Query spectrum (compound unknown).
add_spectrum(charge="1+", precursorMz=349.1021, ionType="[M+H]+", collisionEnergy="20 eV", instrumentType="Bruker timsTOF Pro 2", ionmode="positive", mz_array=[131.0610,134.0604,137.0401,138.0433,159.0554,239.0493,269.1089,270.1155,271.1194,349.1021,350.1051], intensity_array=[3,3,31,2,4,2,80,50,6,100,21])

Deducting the [M+H]+ adduct from the precursor gives 349.1021 - 1.0073 = 348.0948 Da.
Formula: C17H17FN2O3S, +1.2 ppm, RDBE 10 (one of 110 candidates at 10 ppm).
Fragment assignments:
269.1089 C16H14FN2O+, loss of CH4O2S
159.0554 C9H7N2O+, loss of C8H11FO2S
137.0401 C8H6FO+, loss of C9H12N2O2S
134.0604 C8H8NO+, loss of C9H10FNO2S
Putative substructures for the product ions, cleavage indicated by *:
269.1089 *N1CCc2c(NC(=O)c3ccc(F)c(C)c3)cccc21
159.0554 *C(=O)Nc1cccc2c1CCN2*
137.0401 *C(=O)c1ccc(F)c(C)c1
134.0604 *NC(=O)c1ccc(*)c(C)c1
Confirmed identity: 4-fluoro-N-(1-methanesulfonyl-2,3-dihydro-1H-indol-4-yl)-3-methylbenzamide, C17H17FN2O3S, Cc1cc(C(=O)Nc2cccc3c2CCN3S(C)(=O)=O)ccc1F
